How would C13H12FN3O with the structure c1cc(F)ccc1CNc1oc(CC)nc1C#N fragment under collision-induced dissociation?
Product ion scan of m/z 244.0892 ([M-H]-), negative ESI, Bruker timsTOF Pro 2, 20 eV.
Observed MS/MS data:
(106.003 184), (135.043 1000), (135.050 151)
